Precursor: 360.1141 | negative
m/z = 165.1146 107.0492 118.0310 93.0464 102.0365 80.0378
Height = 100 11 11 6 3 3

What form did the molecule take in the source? [M-H]-. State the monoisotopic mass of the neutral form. 361.1209. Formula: C16H19N5O3S. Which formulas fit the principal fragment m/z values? 165.1146 C8H13N4-; 118.0310 C7H4NO-; 93.0464 C5H5N2-. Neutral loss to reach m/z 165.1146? C8H5NO3S. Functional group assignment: tertiary amine, sulfonamide, benzene ring, piperazine, imidazole. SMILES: CN1CCN(S(=O)(=O)Cc2noc3ccccc23)CC1c1ncc[nH]1. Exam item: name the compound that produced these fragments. 3-({[3-(1H-imidazol-2-yl)-4-methylpiperazin-1-yl]sulfonyl}methyl)-1,2-benzoxazole. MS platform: Bruker timsTOF Pro 2. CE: 60 eV. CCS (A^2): 175.8.
